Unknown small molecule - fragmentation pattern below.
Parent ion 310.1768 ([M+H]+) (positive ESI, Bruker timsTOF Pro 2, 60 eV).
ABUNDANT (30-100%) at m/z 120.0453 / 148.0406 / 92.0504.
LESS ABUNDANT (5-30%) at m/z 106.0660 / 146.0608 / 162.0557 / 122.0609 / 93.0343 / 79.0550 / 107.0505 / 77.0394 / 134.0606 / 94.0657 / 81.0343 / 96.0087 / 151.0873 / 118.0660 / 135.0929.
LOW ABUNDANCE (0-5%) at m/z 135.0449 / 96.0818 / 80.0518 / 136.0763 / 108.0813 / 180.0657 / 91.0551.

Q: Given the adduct [M+H]+, what is the neutral mass? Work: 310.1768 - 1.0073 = 309.1695 Da.
Note: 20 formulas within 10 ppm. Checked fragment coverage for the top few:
C15H23N3O4 +2.2 ppm, 96%
C16H19N7 -2.2 ppm, 31%
C13H20FN7O -5.9 ppm, 74%
C16H24FN3S +6.6 ppm, 31%
C15H24ClN5 -8.1 ppm, 76%
Evidence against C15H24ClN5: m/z 148.0406 is matched only by C8H6NO2+ from C15H23N3O4.
C15H23N3O4 was retained as the molecular formula: +2.2 ppm, RDBE 6, best fragment agreement.
The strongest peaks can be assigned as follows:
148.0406 C8H6NO2+, loss of C7H18N2O2
146.0608 C9H8NO+, loss of C6H16N2O3
120.0453 C7H6NO+, loss of C8H18N2O3
106.0660 C7H8N+, loss of C8H16N2O4
92.0504 C6H6N+, loss of C9H18N2O4
Final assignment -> methyl 5-{1-[(propylcarbamoyl)methyl]piperidin-4-yl}-1,3-oxazole-4-carboxylate, C15H23N3O4, CCCNC(=O)CN1CCC(c2ocnc2C(=O)OC)CC1
